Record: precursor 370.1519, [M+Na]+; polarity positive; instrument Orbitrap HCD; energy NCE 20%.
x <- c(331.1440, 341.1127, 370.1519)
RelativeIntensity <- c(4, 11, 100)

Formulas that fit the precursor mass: C21H21N3O2 (-2.0 ppm), C12H23FN7O2P (-2.3 ppm), C14H18FN9O (+2.4 ppm), C10H26FN5O5S (-3.4 ppm), C14H26FN5S2 (+3.8 ppm); 24 CHNOPSFCl formulas within 5 ppm. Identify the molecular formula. C21H21N3O2. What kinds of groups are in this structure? amide; benzene ring; pyridine. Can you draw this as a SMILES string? CCOc1ccc2ccccc2c1C=NNC(=O)c1ccc(CC)cn1.
